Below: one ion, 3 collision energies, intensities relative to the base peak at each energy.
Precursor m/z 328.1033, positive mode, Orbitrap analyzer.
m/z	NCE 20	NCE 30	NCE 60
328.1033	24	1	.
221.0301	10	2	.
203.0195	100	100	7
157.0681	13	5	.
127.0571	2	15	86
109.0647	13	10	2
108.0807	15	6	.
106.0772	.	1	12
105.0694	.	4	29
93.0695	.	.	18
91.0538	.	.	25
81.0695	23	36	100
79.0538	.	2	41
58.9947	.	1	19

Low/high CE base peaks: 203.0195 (C8H11O2S2+) / 81.0695 (C6H9+).
Precursor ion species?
[M+H]+
Formula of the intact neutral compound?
C15H21NO3S2
Write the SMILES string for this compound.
CC(C)(C)c1ccc(S(=O)(=O)NC(=O)C2CC=CCC2)s1
